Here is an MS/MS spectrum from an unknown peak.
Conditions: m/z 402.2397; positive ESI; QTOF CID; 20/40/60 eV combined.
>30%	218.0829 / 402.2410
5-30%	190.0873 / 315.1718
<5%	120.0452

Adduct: [M+H]+
Formula: C22H31N3O4
Smiles: O=C(Nc1cccc(C(=O)N2CCC(CN3CCOCC3)CC2)c1)C1CCCO1
